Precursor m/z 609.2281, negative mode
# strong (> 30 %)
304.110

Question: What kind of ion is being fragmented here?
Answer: [2M-H]-
Question: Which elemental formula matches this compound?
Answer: C15H16FN3O3
Question: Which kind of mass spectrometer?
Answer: Bruker timsTOF Pro 2
Question: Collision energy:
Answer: 20/40/60 eV combined
Question: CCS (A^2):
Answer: 236.6
